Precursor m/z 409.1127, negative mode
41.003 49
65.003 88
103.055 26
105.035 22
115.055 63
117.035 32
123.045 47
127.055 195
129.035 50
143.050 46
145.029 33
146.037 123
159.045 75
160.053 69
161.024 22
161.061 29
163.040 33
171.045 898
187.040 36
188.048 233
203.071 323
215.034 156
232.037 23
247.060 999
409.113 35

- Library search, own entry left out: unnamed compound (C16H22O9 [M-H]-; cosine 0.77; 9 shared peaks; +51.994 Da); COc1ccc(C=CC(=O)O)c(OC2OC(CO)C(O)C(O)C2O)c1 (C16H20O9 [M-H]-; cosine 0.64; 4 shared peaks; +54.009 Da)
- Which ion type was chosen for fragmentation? [M-H]-
- Neutral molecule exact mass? 410.1213
- Give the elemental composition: C19H22O10
- Neutral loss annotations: C6H10O5 (an anhydrohexose) to 247.060
- Chemical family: Organic oxygen compounds > Organooxygen compounds > Carbohydrates and carbohydrate conjugates
- Natural-product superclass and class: Polyketides; Cyclic polyketides
- Which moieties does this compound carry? phenol; alcohol; methoxy; glycoside; benzene ring
- Molecule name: Aloenin
- Annotation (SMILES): COc1cc(-c2c(C)cc(O)cc2OC2OC(CO)C(O)C(O)C2O)oc(=O)c1
- Has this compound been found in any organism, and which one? Aloe arborescens, Aloe vera and others
- MS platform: Orbitrap ID-X, MSn scans merged into one pseudo-MS2
- Energy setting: stepped or merged NCE 15/20/40/60
